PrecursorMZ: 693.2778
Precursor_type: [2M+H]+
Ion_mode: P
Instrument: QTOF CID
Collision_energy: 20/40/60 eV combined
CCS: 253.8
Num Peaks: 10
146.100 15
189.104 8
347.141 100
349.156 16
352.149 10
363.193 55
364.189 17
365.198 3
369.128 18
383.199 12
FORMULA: C18H22N2O3S
PRECURSOR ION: C36H45N4O6S2+
NAME: rac-2-methoxy-5-methyl-N-[(3R,4S)-4-phenylpyrrolidin-3-yl]benzene-1-sulfonamide
SMILES: c1(C)ccc(OC)c(S(=O)(=O)NC2CNCC2c2ccccc2)c1
